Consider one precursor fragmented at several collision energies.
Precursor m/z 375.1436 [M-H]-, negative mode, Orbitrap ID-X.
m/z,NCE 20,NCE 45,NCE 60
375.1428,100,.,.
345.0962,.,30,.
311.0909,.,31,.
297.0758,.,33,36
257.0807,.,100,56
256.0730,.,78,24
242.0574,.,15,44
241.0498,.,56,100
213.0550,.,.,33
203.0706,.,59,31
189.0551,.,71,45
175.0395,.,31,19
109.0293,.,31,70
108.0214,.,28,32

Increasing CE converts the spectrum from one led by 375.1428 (C20H23O7-) to one led by 241.0498 (C14H9O4-).
1. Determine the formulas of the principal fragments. 345.0962 C18H17O7-, 311.0909 C18H15O5-, 297.0758 C17H13O5-, 257.0807 C15H13O4-, 256.0730 C15H12O4-, 242.0574 C14H10O4-, 241.0498 C14H9O4-, 213.0550 C13H9O3-
2. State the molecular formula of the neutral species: C20H24O7
3. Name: Cycloolivil
4. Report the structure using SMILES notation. COc1cc(C2c3cc(O)c(OC)cc3CC(O)(CO)C2CO)ccc1O
5. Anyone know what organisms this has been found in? Cerbera manghas, Olea capensis, Stereospermum kunthianum, among others
